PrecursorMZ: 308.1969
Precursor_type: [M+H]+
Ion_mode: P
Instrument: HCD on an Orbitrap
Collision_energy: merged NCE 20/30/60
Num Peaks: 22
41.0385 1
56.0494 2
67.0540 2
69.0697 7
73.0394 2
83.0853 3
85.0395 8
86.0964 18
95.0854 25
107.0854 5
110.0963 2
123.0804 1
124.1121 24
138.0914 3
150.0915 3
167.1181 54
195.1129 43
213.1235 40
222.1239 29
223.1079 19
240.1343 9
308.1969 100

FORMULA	C16H25N3O3
CLASS	Amino acids, peptides, and analogues
GROUPS	amide, imide, urea
NAME	N-cyclopentyl-2-(6-methyl-2,4-dioxo-1,3-diazaspiro(4.5)decan-3-yl)acetamide
SMILES	CC1CCCCC12NC(=O)N(CC(=O)NC1CCCC1)C2=O
